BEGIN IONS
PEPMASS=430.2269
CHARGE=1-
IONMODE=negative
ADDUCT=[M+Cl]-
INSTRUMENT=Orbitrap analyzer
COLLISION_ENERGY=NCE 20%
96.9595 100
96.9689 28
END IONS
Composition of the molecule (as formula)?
C24H33N3O2
